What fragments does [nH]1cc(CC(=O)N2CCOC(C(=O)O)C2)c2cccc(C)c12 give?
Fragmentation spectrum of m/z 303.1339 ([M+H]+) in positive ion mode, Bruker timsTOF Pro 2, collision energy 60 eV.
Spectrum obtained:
strong (>30%): 144.081
medium (5-30%): 91.055 115.055 117.071 129.057 142.066 143.073
weak (<5%): 117.058 128.050
Collision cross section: 170.1
